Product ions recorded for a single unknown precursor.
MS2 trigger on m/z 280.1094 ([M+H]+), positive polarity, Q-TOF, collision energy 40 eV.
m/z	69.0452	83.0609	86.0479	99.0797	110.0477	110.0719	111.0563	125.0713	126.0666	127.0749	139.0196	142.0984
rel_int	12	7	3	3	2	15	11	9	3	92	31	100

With [M+H]+ as the ion type, we get M = 280.1094 - 1.0073 = 279.1021.
formula_candidates=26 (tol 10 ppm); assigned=C13H14FN3O3; error=+0.7 ppm; rdbe=8
Peak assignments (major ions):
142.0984 C6H12N3O+, loss of C7H3FO2
139.0196 C7H4FO2+, loss of C6H11N3O
126.0666 C5H8N3O+, loss of C8H7FO2
125.0713 C6H9N2O+, loss of C7H6FNO2
83.0609 C4H7N2+, loss of C9H8FNO3
Fragmentation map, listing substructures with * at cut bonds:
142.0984 *Nc1c(C)nn(C)c1OC
139.0196 *C(=O)c1c(O)cccc1F
125.0713 *c1c(C)nn(C)c1OC
Solution: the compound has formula C13H14FN3O3 and SMILES COc1c(NC(=O)c2c(O)cccc2F)c(C)nn1C.
